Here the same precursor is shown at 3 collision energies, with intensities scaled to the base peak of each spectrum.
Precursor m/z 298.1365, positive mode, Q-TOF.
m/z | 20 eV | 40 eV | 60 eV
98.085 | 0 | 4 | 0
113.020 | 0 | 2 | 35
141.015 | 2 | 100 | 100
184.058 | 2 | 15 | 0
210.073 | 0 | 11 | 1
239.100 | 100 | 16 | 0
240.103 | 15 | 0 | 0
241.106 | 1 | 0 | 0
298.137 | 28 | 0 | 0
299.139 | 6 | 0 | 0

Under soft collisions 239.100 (C12H13F2N2O+) leads; under hard collisions 141.015 (C7H3F2O+) leads.
- Identify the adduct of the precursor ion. [M+H]+
- Interpreted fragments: 239.100 C12H13F2N2O+; 210.073 C11H10F2NO+; 184.058 C9H8F2NO+; 141.015 C7H3F2O+; 113.020 C6H3F2+
- Based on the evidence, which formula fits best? C14H17F2N3O2
- Assigned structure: NC(=O)CCN1CCN(C(=O)c2ccc(F)cc2F)CC1
